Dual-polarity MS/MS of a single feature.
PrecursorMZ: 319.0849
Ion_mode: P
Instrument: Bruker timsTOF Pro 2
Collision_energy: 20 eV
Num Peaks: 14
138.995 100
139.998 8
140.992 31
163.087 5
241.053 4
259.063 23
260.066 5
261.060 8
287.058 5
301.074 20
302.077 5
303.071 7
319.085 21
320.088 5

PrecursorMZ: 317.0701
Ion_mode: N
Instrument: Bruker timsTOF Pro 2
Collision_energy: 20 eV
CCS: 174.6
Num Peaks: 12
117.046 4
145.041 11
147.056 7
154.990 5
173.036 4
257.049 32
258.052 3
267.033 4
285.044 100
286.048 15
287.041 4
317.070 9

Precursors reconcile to 318.0776 from 319.0849 as [M+H]+, 318.0774 from 317.0701 as [M-H]-.
So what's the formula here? C16H15ClN2O3
Interpreted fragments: from the [M+H]+ precursor, 301.074 C16H14ClN2O2+; 287.058 C15H12ClN2O2+; 259.063 C14H12ClN2O+; 163.087 C9H11N2O+; 138.995 C7H4ClO+
Structural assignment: COC(=O)CNc1ccccc1NC(=O)c1ccc(Cl)cc1
